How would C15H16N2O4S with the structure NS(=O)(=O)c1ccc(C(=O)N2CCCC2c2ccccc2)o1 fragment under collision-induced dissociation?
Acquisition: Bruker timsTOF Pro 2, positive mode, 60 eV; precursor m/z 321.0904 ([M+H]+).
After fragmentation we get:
91.055 <1.00>
111.008 <0.15>
115.055 <0.16>
116.063 <0.23>
128.063 <0.08>
129.071 <0.11>
131.085 <0.09>
173.985 <0.12>
Ion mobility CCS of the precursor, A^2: 173.2
